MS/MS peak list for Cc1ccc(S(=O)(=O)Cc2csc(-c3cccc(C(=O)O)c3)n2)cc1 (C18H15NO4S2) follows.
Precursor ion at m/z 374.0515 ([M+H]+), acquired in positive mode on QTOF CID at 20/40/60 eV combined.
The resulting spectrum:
[
70.996 | 6
139.022 | 37
148.040 | 15
218.028 | 100
374.052 | 59
]
